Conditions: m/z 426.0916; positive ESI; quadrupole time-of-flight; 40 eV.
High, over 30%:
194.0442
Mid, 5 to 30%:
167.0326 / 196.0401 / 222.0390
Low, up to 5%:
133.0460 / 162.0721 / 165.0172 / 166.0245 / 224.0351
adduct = [M+H]+
formula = C21H16FN3O4S
fragments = 222.0390 C11H9FNOS+
groups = amide; imide; benzene ring; thiazole; aryl fluoride
smiles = Cc1sc(=O)n(CC(=O)Nc2ccc3c(c2)C(=O)N(C)C3=O)c1-c1ccc(F)cc1
